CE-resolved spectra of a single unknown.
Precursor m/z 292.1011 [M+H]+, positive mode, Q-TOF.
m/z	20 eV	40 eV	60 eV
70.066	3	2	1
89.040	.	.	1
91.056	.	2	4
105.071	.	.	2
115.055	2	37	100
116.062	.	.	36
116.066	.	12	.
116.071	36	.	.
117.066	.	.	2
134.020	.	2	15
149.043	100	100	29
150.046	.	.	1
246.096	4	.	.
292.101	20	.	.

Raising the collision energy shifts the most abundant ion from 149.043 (C9H9S+) to 115.055 (C9H7+).
Assigned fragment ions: 149.043 C9H9S+; 134.020 C8H6S+; 116.071 C5H10NO2+; 116.062 C9H8+; 115.055 C9H7+
Determine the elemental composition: C15H17NO3S
Chemical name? (2R)-1-(3,4-dihydro-1H-2-benzothiopyran-1-carbonyl)pyrrolidine-2-carboxylic acid
Inferred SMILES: O=C(O)C1CCCN1C(=O)C1SCCc2ccccc21
